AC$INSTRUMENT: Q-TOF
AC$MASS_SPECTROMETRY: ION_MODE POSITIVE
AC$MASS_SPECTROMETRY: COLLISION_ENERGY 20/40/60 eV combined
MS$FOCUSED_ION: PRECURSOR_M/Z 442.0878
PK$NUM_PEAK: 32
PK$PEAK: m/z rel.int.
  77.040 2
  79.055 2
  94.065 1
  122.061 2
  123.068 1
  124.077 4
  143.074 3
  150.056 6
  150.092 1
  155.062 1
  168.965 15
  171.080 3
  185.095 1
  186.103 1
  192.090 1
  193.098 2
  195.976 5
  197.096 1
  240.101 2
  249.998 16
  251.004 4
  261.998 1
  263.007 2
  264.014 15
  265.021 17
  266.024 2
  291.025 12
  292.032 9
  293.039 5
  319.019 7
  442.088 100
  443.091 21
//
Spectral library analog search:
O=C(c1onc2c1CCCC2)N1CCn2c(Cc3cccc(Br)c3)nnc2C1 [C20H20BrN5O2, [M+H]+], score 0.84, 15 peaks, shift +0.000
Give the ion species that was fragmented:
[M+H]+
Neutral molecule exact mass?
441.0800
Suggest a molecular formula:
C20H20BrN5O2
Fragment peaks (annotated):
264.014 C11H11BrN3+; 249.998 C10H9BrN3+; 168.965 C7H6Br+
Canonical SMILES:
c1ccc(Cc2nnc3n2CCN(C(=O)c2noc4c2CCCC4)C3)cc1Br
